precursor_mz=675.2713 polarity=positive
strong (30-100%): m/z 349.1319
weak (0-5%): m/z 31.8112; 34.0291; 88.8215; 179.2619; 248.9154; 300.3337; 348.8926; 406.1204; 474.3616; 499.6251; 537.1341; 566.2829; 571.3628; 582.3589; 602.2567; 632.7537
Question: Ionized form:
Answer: [2M+Na]+
Question: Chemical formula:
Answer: C14H22N4O3S
Question: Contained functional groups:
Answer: lactam; sulfonamide; imidazole
Question: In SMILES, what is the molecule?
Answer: Cn1ccnc1C1C(CNS(C)(=O)=O)CCC(=O)N1C1CC1
Question: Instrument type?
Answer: Bruker timsTOF Pro 2
Question: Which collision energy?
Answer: 20 eV
Question: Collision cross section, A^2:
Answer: 248.9
